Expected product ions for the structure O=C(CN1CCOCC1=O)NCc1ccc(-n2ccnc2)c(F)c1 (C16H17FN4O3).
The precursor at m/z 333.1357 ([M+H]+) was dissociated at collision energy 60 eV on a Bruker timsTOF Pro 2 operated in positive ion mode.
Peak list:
BIG PEAKS (over 30%) | 148.056 [C9H7FN+] / 176.075 [C10H9FN2+]
MID-SIZE PEAKS (5 to 30%) | 101.039 / 108.037 [C7H5F+] / 155.061 [C10H7N2+] / 156.068 [C10H8N2+] / 162.059 [C9H7FN2+] / 163.067 [C9H8FN2+] / 175.067 [C10H8FN2+] / 190.078 [C10H9FN3+] / 192.094 [C10H11FN3+] / 218.073 [C11H9FN3O+]
SMALL PEAKS (up to 5%) | 86.061 [C4H8NO+] / 107.029 [C7H4F+] / 121.045 / 122.053 / 123.049 [C7H6FN+] / 128.050 [C9H6N+] / 129.057 / 135.048 [C8H6FN+]
Collision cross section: 180.5
